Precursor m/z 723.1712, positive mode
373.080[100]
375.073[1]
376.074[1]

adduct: [2M+Na]+
formula: C17H16F2N2O2S
instrument: Bruker timsTOF Pro 2
collision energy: 60 eV
ccs: 249.7
